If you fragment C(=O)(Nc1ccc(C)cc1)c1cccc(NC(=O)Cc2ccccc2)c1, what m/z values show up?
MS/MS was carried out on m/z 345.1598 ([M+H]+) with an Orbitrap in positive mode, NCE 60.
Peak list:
> 30 %: m/z 91.054 [C7H7+] 119.049 [C8H7O+]
5–30 %: m/z 109.064 110.060 119.060 [C7H7N2+]
≤ 5 %: m/z 135.055 [C7H7N2O+]
